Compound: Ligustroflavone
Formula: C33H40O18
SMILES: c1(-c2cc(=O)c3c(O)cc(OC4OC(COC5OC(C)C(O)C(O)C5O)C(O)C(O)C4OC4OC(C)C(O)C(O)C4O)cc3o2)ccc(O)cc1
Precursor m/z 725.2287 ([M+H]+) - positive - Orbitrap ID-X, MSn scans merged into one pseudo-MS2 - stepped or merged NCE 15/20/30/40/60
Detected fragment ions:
> [43.0179, 7] [C2H3O+]
> [67.0178, 12] [C4H3O+]
> [68.9971, 12] [C3HO2+]
> [71.0488, 5] [C4H7O+]
> [85.0280, 7] [C4H5O2+]
> [91.0542, 13]
> [119.0491, 19] [C8H7O+]
> [121.0284, 8] [C7H5O2+]
> [145.0283, 7] [C9H5O2+]
> [153.0181, 38] [C7H5O4+]
> [171.0288, 4] [C7H7O5+]
> [271.0601, 100] [C15H11O5+]
